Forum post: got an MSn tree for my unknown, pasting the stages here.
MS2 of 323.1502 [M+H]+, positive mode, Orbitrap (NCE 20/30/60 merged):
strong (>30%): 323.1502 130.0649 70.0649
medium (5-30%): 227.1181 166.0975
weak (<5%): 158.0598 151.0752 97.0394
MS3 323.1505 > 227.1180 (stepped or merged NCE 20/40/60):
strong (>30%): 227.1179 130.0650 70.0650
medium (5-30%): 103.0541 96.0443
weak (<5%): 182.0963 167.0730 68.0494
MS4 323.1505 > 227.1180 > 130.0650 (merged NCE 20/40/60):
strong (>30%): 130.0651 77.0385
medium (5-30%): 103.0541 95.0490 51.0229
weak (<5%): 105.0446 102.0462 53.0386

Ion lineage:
C18H19N4O2+ -(C4H4N2O)-> C14H15N2O+ -(C5H7NO)-> C9H8N+
Molecular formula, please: C18H18N4O2
Annotation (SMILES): O=C(Cc1c[nH]c2ccccc12)N1CCC(Oc2cnccn2)C1
